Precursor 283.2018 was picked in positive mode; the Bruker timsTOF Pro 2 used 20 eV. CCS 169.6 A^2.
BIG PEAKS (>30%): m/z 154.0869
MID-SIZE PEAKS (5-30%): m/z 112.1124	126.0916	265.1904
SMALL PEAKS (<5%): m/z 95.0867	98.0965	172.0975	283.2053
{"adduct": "[M+H]+", "candidate_formulas": "C15H26N2O3 (+0.6 ppm), C8H26N8OS (-1.8 ppm), C12H27FN2O4 (-3.4 ppm), C9H27N6O2P (+4.3 ppm), C13H25F3N2O (+9.3 ppm); 11 CHNOPSFCl formulas within 10 ppm", "formula": "C15H26N2O3", "fragments": "265.1904 C15H25N2O2+; 154.0869 C8H12NO2+; 126.0916 C7H12NO+", "smiles": "O=C(CN1CCCCCC1=O)NCC1CCCCC1O"}
